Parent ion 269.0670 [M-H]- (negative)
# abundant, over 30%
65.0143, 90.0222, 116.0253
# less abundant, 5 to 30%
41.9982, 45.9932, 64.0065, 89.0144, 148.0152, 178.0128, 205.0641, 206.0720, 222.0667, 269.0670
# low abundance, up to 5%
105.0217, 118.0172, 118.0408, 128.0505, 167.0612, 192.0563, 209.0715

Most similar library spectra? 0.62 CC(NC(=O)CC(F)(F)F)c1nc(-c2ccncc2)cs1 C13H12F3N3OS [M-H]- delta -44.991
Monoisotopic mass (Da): 270.0753
Which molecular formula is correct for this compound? C13H10N4O3
Precursor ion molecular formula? C13H9N4O3-
To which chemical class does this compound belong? Benzoxadiazoles
Inferred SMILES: O=[N+]([O-])c1ccc(NCc2ccccc2)c2nonc12
Which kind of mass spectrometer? Orbitrap ID-X, MSn scans merged into one pseudo-MS2
CE: NCE 20/30/40/60 merged
